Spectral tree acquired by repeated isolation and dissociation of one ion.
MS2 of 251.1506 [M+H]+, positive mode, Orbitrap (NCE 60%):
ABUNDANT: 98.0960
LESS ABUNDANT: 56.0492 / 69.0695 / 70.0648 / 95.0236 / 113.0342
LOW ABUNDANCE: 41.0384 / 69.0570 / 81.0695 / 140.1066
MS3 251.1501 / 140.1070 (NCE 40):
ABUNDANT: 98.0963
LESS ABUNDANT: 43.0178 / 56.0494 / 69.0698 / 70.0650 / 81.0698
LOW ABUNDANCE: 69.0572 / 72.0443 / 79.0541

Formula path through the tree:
C12H19N4O2+, minus C4H5N3O gives C8H14NO+
Question: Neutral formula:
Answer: C12H18N4O2
Question: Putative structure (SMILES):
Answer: CC(=O)N1CCC(NC(=O)c2cnc[nH]2)C(C)C1
